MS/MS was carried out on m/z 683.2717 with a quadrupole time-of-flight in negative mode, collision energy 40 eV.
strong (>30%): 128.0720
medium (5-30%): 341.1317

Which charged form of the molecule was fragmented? [2M-H]-
Q: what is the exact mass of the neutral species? 342.1391
Deduce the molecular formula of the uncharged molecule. C16H20F2N2O4
Give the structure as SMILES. CC(NC(=O)N1CCC(C(=O)O)CC1)c1cccc(OC(F)F)c1
